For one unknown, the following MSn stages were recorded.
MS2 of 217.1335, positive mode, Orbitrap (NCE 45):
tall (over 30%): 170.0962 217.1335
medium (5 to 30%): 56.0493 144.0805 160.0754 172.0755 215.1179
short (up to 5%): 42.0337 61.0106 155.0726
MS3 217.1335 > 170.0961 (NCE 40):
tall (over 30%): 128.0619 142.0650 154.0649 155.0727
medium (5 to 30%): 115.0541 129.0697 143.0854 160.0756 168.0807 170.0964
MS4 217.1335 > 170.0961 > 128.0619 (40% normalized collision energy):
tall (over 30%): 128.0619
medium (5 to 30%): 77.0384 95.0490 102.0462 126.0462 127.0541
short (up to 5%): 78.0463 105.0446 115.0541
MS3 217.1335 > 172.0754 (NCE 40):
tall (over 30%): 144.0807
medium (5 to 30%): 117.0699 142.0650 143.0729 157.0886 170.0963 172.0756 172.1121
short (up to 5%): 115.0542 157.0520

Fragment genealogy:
C13H17N2O+ -(CH5NO)-> C12H12N+ -(C2H4N)-> C10H8+
C13H17N2O+ -(C2H7N)-> C11H10NO+
Question: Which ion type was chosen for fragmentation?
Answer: [M+H]+
Question: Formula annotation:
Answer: C13H16N2O
Question: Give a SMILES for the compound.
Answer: Cc1ccc2c(c1)NC(=O)C21CCNCC1
